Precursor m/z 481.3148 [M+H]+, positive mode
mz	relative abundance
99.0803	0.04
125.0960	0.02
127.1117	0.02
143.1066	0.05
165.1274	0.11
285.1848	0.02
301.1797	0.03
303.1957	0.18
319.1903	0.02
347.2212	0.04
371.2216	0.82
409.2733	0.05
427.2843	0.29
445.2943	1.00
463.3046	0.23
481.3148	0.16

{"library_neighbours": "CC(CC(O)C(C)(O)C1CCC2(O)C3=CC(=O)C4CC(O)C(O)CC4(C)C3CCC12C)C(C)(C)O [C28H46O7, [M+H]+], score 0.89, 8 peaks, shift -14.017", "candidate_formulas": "C27H44O7 (-2.5 ppm), C20H44N6O5S (-3.9 ppm), C25H44ClF3N2O (-4.0 ppm); 40 CHNOPSFCl formulas within 5 ppm", "formula": "C27H44O7", "fragments": "445.2943 C27H41O5+; 427.2843 C27H39O4+; 371.2216 C23H31O4+", "neutral_losses": "H4O2 (two waters) to 445.2943", "np_class": "Terpenoids / Steroids / Ecdysteroids", "name": "20-HYDROXYECDYSONE", "smiles": "CC(C)(O)CCC(O)C(C)(O)C1CCC2(O)C3=CC(=O)C4CC(O)C(O)CC4(C)C3CCC12C", "reported_from": "Rhaponticum carthamoides, Ajuga reptans, Rhaponticum integrifolium and 96 more", "instrument": "Orbitrap ID-X", "collision_energy": "NCE 15"}
